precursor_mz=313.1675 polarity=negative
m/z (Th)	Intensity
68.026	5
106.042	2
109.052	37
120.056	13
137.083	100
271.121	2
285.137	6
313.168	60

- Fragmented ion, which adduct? [M-H]-
- What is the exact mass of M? 314.1743
- Possible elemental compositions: C17H22N4O2 (+1.6 ppm), C12H28FN2O4P (-7.3 ppm), C10H27FN6S2 (+8.0 ppm), C11H27ClN4O4 (+8.6 ppm); 28 CHNOPSFCl formulas within 10 ppm
- Which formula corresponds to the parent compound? C17H22N4O2
- Note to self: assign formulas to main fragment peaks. 137.083 C6H9N4-; 120.056 C6H6N3-; 109.052 C4H5N4-
- Proposed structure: C(=O)(Cc1ccccc1OC(C)C)NC1(c2nnc[nH]2)CCC1
- MS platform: Bruker timsTOF Pro 2
- CE: 20/40/60 eV combined
- CCS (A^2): 175.9
